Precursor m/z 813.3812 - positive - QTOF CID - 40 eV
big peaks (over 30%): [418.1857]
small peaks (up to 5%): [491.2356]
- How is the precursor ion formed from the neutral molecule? [2M+Na]+
- Molecular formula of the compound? C21H25N5O3
- Which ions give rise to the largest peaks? 418.1857 C21H25N5NaO3+
- Rings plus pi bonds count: 12
